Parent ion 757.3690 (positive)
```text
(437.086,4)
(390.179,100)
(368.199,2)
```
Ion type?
[2M+Na]+
Write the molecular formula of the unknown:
C21H25N3O3
Precursor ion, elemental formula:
C42H50N6NaO6+
MS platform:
Bruker timsTOF Pro 2
Collision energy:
40 eV
Collision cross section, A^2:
265.7
